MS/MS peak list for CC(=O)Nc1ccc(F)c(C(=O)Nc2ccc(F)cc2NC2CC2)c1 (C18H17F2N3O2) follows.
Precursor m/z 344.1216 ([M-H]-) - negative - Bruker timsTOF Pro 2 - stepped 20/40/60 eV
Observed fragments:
82.0300 26
90.0350 17 C6H4N-
102.0226 2 C6H2N2-
110.0414 37 C6H5FN-
132.0457 86 C8H6NO-
135.0367 29 C7H4FN2-
136.0208 5 C7H3FNO-
148.0443 5 C8H5FN2-
150.0237 46 C7H3FN2O-
152.0518 94 C8H7FNO-
163.0315 18 C8H4FN2O-
163.0673 2 C9H8FN2-
191.0625 100 C10H8FN2O-
282.1063 8
302.1106 5 C16H14F2N3O-
306.1048 2 C18H13FN3O-
324.1159 57 C18H15FN3O2-
344.1225 43 C18H16F2N3O2-
Collision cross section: 185.4
